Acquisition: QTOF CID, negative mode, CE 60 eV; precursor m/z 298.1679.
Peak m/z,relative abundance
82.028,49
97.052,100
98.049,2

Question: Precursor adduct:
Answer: [M-H]-
Question: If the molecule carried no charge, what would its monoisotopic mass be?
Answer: 299.1746
Question: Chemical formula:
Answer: C16H21N5O
Question: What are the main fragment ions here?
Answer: 97.052 C3H5N4-
Question: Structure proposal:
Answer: Cn1ncnc1NC(=O)NC(c1ccccc1)C1CCCC1
